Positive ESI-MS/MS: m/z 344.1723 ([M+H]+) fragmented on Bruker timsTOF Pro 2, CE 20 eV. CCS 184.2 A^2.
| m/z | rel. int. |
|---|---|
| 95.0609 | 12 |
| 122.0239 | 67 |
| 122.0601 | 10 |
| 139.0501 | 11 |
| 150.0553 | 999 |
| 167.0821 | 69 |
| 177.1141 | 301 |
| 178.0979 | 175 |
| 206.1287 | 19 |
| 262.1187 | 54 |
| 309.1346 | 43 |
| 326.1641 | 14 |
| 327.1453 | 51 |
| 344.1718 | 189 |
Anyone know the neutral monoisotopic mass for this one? 343.1644. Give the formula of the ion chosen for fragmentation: C17H22N5O3+. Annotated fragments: 178.0979 C9H12N3O+; 177.1141 C9H13N4+; 150.0553 C8H8NO2+. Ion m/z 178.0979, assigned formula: C9H12N3O+. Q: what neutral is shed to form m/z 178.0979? C8H10N2O2. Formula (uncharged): C17H21N5O3. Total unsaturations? 10. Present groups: amide; lactam; pyridine; pyrazole. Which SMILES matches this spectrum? c1(OCC)ncccc1C(=O)NC1CCC(=O)NC1c1ccnn1C. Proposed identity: 2-ethoxy-N-[(2R,3R)-2-(1-methyl-1H-pyrazol-5-yl)-6-oxopiperidin-3-yl]pyridine-3-carboxamide.
